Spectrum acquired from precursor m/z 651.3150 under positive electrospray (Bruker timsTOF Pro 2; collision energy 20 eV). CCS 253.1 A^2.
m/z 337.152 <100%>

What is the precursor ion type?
[2M+Na]+
Formula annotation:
C18H22N2O3
Which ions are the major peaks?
337.152 C18H22N2NaO3+
